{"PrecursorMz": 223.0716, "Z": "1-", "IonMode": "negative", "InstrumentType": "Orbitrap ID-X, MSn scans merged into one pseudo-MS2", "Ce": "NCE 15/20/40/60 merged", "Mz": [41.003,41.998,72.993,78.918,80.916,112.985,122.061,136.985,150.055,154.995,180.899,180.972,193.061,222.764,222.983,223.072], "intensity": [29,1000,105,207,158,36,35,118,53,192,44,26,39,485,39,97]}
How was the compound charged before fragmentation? [M-H]-
Formula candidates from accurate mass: C5H13ClN6O2 (+0.1 ppm), C11H13FN2S (+2.4 ppm), C8H14F2N2OS (-2.7 ppm), C10H12N2O4 (-3.7 ppm), C10H15ClF2O (+4.1 ppm); 6 CHNOPSFCl formulas within 5 ppm
Neutral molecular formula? C10H12N2O4
Do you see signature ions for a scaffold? 41.998 = cyanate
Can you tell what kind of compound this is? Nucleoside and nucleotide analogues
What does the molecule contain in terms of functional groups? alcohol; pyrimidine
Record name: stavudine
What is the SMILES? Cc1cn(C2C=CC(CO)O2)c(=O)[nH]c1=O
